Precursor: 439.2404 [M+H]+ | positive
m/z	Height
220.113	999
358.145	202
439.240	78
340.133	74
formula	C26H31FN2O3
precursor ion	C26H32FN2O3+
fragments	358.145 C23H20NO3+, 220.113 C13H15FNO+
rdbe	12
smiles	CC1CCN(C(=O)c2ccc(OCC3CCCN(C(=O)c4ccccc4F)C3)cc2)CC1
name	1-(2-FLUOROBENZOYL)-3-{[4-(4-METHYLPIPERIDINE-1-CARBONYL)PHENOXY]METHYL}PIPERIDINE
instrument	Orbitrap ID-X
collision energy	NCE 30
